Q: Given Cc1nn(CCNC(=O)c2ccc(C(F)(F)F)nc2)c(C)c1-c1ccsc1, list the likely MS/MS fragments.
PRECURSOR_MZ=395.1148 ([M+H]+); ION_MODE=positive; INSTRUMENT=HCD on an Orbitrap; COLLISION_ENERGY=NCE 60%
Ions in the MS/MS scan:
strong (>30%): 174.0161 179.0637 217.0585
medium (5-30%): 164.0317
weak (<5%): 138.0370 146.0212
